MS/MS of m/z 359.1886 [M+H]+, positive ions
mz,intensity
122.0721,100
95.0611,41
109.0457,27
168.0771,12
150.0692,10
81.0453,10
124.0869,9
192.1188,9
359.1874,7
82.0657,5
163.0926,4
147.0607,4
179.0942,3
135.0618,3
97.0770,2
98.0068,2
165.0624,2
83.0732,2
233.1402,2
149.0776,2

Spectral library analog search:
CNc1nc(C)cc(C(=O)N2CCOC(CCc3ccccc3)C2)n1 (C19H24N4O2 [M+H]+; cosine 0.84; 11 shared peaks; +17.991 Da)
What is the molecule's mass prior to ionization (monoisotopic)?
358.1805
Provide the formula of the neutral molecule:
C19H23FN4O2
Which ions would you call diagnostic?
109.0457 = fluorobenzyl
What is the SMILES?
CNc1nc(C)cc(C(=O)N2CCC(CO)(Cc3ccc(F)cc3)C2)n1
Which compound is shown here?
{3-[(4-fluorophenyl)methyl]-1-[6-methyl-2-(methylamino)pyrimidine-4-carbonyl]pyrrolidin-3-yl}methanol
Instrument:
Bruker timsTOF Pro 2
Collision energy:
40 eV
CCS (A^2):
184.0
